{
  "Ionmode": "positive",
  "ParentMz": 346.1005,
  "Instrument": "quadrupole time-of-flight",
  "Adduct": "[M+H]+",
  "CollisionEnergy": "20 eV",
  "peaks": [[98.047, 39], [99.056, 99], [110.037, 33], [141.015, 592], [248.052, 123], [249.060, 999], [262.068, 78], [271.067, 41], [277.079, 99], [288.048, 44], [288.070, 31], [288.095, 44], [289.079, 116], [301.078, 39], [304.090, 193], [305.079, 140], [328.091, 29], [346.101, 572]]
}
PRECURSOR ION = C17H14F2N3O3+
FORMULA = C17H13F2N3O3
GROUPS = amide, benzene ring, aryl fluoride
SMILES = Cc1noc(COc2ccc(NC(=O)c3cc(F)ccc3F)cc2)n1
